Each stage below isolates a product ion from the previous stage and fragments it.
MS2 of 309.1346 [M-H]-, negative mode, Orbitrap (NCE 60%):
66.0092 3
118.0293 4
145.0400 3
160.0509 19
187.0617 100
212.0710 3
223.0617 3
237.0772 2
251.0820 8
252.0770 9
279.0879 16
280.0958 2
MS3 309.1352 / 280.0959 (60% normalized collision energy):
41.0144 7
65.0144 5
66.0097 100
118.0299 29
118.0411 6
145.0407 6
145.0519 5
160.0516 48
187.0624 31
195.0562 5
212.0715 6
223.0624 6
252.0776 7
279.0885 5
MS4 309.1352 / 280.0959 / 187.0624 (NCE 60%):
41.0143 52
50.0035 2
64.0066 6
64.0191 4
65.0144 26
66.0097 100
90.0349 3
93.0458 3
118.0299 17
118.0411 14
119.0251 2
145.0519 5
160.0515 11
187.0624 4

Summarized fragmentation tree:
C17H17N4O2-, minus C2H5 gives C15H12N4O2-, minus C6H5O gives C9H7N4O-
1. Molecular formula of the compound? C17H18N4O2
2. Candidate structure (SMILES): CCOc1ccc(C2C3=C(CCCC3=O)Nc3ncnn32)cc1
